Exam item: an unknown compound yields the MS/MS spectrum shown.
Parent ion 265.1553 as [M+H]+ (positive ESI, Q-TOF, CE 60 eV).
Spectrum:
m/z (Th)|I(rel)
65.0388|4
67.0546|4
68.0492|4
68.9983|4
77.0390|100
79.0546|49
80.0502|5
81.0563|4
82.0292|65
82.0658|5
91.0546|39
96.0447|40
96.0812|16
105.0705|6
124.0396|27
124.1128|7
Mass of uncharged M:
264.1474
Give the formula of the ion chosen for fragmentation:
C14H21N2O3+
What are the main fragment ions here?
124.1128 C8H14N+, 124.0396 C6H6NO2+, 96.0812 C6H10N+, 96.0447 C5H6NO+, 91.0546 C7H7+, 82.0292 C4H4NO+, 79.0546 C6H7+, 77.0390 C6H5+
Any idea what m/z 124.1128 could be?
C8H14N+
Assign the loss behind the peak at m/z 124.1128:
C6H7NO3
Anyone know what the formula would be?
C14H20N2O3
From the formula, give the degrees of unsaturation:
6
Substructures:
amide, alcohol, piperidine
Proposed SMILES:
c1(C)cc(CC(=O)N2CCC(O)CC23CCC3)on1
What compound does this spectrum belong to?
1-{8-hydroxy-5-azaspiro[3.5]nonan-5-yl}-2-(3-methyl-1,2-oxazol-5-yl)ethan-1-one
